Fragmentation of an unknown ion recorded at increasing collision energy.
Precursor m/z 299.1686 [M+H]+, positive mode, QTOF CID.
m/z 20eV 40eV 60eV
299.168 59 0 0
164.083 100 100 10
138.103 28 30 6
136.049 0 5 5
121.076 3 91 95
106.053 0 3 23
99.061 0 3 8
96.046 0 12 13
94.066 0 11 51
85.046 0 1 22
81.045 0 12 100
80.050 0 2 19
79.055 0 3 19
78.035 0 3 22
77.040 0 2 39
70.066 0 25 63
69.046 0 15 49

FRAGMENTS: 164.083 C8H10N3O+; 121.076 C7H9N2+; 106.053 C6H6N2+; 96.046 C5H6NO+; 94.066 C6H8N+; 85.046 C5H6F+; 70.066 C4H8N+; 69.046 C3H5N2+
FORMULA: C14H20F2N4O
SMILES: C(=O)(NCC1CCCC1(F)F)N1CCC(n2cccn2)C1
